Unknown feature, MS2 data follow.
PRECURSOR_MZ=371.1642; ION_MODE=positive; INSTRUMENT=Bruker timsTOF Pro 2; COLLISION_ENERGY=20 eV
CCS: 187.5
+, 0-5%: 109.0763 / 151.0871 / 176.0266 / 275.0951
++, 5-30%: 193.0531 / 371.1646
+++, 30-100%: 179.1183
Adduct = [M+H]+
Neutral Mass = 370.1560
Formula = C20H23ClN4O
Smiles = CCn1cc(C2OCCCC2NCc2cc(Cl)cc3cccnc23)cn1
